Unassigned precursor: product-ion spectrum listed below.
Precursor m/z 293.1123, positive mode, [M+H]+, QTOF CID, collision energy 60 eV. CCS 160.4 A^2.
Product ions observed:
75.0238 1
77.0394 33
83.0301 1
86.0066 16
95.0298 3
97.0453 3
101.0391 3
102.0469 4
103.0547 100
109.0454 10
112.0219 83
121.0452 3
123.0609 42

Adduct [M+H]+ -> M = 293.1123 - 1.0073 = 292.1050 Da
Tolerance 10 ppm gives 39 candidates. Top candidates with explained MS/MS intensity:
C15H17FN2OS +1.6 ppm, 100%
C8H14F2N8S +6.9 ppm, 100%
C15H14F2N2O2 +9.2 ppm, 100%
Candidates C15H17FN2OS and C8H14F2N8S explain the spectrum equally; C15H17FN2OS is correct (+1.6 ppm, RDBE 8).
Fragments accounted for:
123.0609 C8H8F+, loss of C7H10N2OS
112.0219 C5H6NS+, loss of C10H12FNO
109.0454 C7H6F+, loss of C8H12N2OS; fluorobenzyl
103.0547 C8H7+, loss of C7H11FN2OS
102.0469 C8H6+, loss of C7H12FN2OS
The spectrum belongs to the C15H17FN2OS compound CC(CC(=O)NC(C)c1nccs1)c1ccc(F)cc1.
